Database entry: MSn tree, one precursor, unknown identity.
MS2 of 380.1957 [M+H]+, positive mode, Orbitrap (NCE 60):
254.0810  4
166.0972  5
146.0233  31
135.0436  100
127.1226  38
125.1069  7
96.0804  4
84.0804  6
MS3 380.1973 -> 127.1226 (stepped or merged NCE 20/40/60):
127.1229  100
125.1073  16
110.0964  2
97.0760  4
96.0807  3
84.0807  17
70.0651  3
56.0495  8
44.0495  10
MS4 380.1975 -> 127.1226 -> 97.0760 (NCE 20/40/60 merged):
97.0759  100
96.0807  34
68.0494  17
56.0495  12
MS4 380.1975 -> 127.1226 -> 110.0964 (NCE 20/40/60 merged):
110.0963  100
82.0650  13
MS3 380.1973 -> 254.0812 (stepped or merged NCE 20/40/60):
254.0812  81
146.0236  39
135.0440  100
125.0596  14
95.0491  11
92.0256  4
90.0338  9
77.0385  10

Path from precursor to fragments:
C22H26N3O3+ -(C15H11NO3)-> C7H15N2+ -(C2H6)-> C5H9N2+
C22H26N3O3+ -(C15H11NO3)-> C7H15N2+ -(H3N)-> C7H12N+
C22H26N3O3+ -(C7H14N2)-> C15H12NO3+
formula	C22H25N3O3
smiles	COc1ccc(C(=O)Nc2ccccc2C(=O)N2CCN3CCCC3C2)cc1
